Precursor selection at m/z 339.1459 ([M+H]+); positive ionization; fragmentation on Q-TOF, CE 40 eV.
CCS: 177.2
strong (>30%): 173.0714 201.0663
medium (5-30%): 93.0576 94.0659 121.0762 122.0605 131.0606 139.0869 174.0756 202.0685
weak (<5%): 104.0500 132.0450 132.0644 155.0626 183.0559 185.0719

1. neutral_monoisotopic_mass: 338.1379
2. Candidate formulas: C15H19FN4O4 (-1.2 ppm), C18H18N4O3 (+2.2 ppm), C9H21F3N4O6 (-8.0 ppm); 53 CHNOPSFCl formulas within 10 ppm
3. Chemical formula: C18H18N4O3
4. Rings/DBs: 12
5. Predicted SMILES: O=C(CCc1nc2ccccc2c(=O)[nH]1)NC(CO)c1ccccn1
6. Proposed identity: N-[2-hydroxy-1-(pyridin-2-yl)ethyl]-3-(4-oxo-3,4-dihydroquinazolin-2-yl)propanamide
